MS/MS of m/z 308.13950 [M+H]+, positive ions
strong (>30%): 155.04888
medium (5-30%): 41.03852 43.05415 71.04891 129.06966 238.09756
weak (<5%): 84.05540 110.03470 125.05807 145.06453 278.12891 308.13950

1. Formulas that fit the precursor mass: C10H19ClFN7O (-0.5 ppm), C18H17N3O2 (+0.5 ppm), C12H23Cl2N5 (-2.7 ppm), C7H20ClF2N7O2 (-4.2 ppm); 17 CHNOPSFCl formulas within 5 ppm
2. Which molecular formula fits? C18H17N3O2
3. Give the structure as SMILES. O=C(Nc1cnn(C2CCOC2)c1)c1cccc2ccccc12
4. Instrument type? Orbitrap ID-X
5. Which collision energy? 45% (normalized)
